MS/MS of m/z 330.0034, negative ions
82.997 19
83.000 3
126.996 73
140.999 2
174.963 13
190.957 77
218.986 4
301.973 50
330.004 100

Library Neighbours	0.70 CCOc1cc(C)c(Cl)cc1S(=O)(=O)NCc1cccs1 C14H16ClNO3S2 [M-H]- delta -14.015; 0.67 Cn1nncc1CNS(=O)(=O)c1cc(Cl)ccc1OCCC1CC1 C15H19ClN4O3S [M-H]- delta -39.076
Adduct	[M-H]-
Candidate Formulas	C13H14ClNO3S2 (+0.9 ppm), C15H6FNO7 (-6.5 ppm), C10H3FN9O2P (-7.4 ppm); 93 CHNOPSFCl formulas within 10 ppm
Formula	C13H14ClNO3S2
Precursor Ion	C13H13ClNO3S2-
Smiles	CCOc1ccc(Cl)cc1S(=O)(=O)NCc1cccs1
Name	5-chloro-2-ethoxy-N-[(thiophen-2-yl)methyl]benzene-1-sulfonamide
Instrument	Bruker timsTOF Pro 2
Collision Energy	20/40/60 eV combined
Ccs	169.4
